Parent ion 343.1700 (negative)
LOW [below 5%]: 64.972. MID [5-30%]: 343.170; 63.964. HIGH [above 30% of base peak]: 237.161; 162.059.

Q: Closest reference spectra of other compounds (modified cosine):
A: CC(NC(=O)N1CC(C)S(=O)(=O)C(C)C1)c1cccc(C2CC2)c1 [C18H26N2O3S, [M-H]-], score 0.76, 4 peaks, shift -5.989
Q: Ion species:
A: [M-H]-
Q: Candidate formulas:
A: C16H28N2O4S (+0.9 ppm), C17H24N6S (-3.0 ppm), C17H29FN2S2 (+4.8 ppm), C12H28N2O9 (-6.4 ppm); 49 CHNOPSFCl formulas within 10 ppm
Q: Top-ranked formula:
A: C16H28N2O4S
Q: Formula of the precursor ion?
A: C16H27N2O4S-
Q: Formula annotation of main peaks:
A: 237.161 C13H21N2O2-; 162.059 C6H12NO2S-; 63.964 O2S-
Q: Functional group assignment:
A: sulfone; urea
Q: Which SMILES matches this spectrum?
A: CC1CN(C(=O)NC2CCOC3(CCCC3)C2)CC(C)S1(=O)=O
Q: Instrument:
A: Bruker timsTOF Pro 2
Q: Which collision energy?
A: stepped 20/40/60 eV
Q: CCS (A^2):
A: 185.9
